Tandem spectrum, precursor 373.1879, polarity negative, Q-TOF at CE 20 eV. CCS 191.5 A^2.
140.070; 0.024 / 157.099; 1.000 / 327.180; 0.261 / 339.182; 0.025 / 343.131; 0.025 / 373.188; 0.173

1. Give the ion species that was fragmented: [M+HCOO]-
2. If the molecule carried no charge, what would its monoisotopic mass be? 328.1899
3. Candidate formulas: C18H24N4O2 (-0.7 ppm), C13H25ClN8 (+1.9 ppm), C17H29ClN2O2 (-6.3 ppm); 29 CHNOPSFCl formulas within 10 ppm
4. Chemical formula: C18H24N4O2
5. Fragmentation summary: 327.180 C18H23N4O2-; 157.099 C7H13N2O2-
6. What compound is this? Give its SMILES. O=C(NCCc1ccc(-n2cccn2)cc1)NCC1CCCC1O
7. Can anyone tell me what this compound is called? 3-[(2-hydroxycyclopentyl)methyl]-1-{2-[4-(1H-pyrazol-1-yl)phenyl]ethyl}urea
